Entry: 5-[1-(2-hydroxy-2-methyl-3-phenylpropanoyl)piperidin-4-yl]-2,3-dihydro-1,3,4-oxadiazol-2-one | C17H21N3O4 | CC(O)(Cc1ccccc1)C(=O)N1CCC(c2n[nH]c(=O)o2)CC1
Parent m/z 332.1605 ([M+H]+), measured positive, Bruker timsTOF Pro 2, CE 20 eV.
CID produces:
peak_list = {
    196.0718: 100,
    170.0928: 37,
    135.0807: 26,
    332.1605: 23,
    168.0769: 12,
    145.0652: 4,
    152.0824: 3
}
